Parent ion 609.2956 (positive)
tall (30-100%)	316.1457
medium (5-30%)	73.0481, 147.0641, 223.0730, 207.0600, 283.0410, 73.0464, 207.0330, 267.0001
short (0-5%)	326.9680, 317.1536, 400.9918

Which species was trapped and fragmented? [2M+Na]+
What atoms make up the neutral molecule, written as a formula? C15H20FN3O2
List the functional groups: amide, urea, benzene ring, pyrrolidine, aryl fluoride
Translate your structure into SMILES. CNC(=O)NCC(=O)N1CCCC1Cc1cccc(F)c1
MS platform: Bruker timsTOF Pro 2
Which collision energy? 60 eV
Collision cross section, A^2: 237.0
